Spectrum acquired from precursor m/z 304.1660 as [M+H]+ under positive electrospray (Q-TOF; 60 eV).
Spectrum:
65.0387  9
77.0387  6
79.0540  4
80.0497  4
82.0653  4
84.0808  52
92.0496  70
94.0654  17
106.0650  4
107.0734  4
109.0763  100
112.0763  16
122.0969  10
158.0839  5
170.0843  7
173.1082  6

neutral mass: 303.1583
fragments: 112.0763 C6H10NO+; 109.0763 C6H9N2+; 94.0654 C6H8N+; 92.0496 C6H6N+; 84.0808 C5H10N+
formula: C16H21N3O3
rdbe: 8
smiles: Cc1ccnc(NC(=O)C2CCN(C(=O)C3(O)CC3)CC2)c1
